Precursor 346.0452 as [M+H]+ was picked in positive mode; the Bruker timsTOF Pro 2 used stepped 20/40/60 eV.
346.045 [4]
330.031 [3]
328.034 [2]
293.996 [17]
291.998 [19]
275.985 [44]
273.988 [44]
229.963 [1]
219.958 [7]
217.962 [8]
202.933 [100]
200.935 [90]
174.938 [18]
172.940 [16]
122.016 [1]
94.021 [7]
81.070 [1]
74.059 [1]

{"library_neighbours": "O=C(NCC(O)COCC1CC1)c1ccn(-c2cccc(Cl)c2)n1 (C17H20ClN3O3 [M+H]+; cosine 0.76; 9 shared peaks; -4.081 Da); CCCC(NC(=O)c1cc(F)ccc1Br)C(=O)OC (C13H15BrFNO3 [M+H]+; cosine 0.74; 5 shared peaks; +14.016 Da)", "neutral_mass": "345.0376", "formula": "C14H17BrFNO3", "groups": "amide, alcohol, benzene ring, aryl fluoride, aryl bromide", "smiles": "O=C(NCC(O)COCC1CC1)c1c(F)cccc1Br", "name": "2-bromo-N-[3-(cyclopropylmethoxy)-2-hydroxypropyl]-6-fluorobenzamide"}
